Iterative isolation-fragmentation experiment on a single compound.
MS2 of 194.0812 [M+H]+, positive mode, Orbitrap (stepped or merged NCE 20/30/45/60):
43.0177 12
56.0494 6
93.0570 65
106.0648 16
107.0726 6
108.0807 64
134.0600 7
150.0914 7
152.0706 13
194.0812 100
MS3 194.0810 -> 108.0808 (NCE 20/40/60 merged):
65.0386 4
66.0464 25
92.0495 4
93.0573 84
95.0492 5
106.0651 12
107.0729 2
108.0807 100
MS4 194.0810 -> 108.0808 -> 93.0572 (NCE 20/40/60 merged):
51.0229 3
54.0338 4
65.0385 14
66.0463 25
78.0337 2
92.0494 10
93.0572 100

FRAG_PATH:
C10H12NO3+ -(C3H2O3)-> C7H10N+ -(CH3)-> C6H7N+
Question: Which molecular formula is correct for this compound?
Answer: C10H11NO3
Question: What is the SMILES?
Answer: CC(=O)N(C)c1ccc(C(=O)O)cc1
